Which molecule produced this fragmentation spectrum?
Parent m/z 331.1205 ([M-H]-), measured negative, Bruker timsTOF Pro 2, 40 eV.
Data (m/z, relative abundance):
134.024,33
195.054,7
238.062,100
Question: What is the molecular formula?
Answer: C19H16N4O2
Question: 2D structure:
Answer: Cn1cc(C#N)cc1C(=O)Nc1cccc(OCc2ccncc2)c1
